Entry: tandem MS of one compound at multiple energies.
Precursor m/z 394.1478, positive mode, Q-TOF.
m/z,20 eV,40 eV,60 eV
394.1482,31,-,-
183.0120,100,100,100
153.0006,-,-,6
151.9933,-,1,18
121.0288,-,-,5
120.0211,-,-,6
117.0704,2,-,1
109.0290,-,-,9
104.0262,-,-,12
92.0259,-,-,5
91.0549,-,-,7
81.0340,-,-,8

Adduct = [M+H]+
Fragments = 183.0120 C8H7O3S+, 151.9933 C7H4O2S+, 104.0262 C7H4O+
Formula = C23H23NO3S
Smiles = C(CCNC(=O)c1ccccc1S(C)(=O)=O)(c1ccccc1)c1ccccc1
